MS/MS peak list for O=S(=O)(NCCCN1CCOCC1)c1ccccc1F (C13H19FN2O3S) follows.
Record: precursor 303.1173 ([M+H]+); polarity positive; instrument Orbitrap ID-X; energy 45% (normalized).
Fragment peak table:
56.0494	2	C3H6N+
62.0183	2
70.0650	3	C4H8N+
88.0755	6	C4H10NO+
100.0755	67	C5H10NO+
102.0912	8	C5H12NO+
123.0352	6
128.1069	34	C7H14NO+
158.9910	100	C6H4FO2S+
188.0176	72	C7H7FNO2S+
216.0491	16	C9H11FNO2S+
303.1175	33	C13H20FN2O3S+
